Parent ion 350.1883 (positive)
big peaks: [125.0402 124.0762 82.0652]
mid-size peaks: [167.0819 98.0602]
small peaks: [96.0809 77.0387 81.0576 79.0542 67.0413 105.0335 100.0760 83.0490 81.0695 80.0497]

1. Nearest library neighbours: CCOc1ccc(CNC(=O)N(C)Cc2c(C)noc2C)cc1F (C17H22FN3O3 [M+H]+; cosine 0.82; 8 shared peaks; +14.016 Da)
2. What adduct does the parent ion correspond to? [M+H]+
3. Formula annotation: C18H24FN3O3
4. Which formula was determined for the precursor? C18H25FN3O3+
5. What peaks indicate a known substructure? 77.0387 = phenyl
6. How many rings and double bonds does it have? 8
7. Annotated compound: 3-[1-(3,5-dimethyl-1,2-oxazol-4-yl)ethyl]-1-{[3-fluoro-4-(propan-2-yloxy)phenyl]methyl}urea
8. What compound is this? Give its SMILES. Cc1noc(C)c1C(C)NC(=O)NCc1ccc(OC(C)C)c(F)c1
9. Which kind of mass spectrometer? Bruker timsTOF Pro 2
10. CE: 40 eV
11. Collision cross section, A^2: 176.0
